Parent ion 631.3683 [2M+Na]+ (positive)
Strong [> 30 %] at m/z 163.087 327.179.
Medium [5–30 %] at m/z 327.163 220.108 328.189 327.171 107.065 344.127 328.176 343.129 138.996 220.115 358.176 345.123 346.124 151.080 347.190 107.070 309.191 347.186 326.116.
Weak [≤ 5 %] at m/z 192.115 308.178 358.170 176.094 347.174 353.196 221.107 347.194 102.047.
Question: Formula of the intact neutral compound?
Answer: C16H24N4O2
Question: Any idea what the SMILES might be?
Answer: CC(C)c1nccnc1NC(=O)C1CC(=O)N(C(C)(C)C)C1
Question: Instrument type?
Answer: Bruker timsTOF Pro 2
Question: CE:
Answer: 60 eV
Question: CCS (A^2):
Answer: 252.5
